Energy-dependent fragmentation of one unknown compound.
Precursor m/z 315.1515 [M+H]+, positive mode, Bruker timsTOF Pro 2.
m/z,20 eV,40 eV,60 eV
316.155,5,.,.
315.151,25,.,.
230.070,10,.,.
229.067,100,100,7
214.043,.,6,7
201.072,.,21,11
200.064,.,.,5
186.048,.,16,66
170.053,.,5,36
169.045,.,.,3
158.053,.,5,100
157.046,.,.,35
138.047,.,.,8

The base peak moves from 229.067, C14H10FO2+, at the lowest energy to 158.053, C11H7F+, at the highest.
1. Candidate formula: C18H19FN2O2
2. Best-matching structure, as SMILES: COc1ccc(-c2ccc(C(=O)N3CCC(N)C3)c(F)c2)cc1
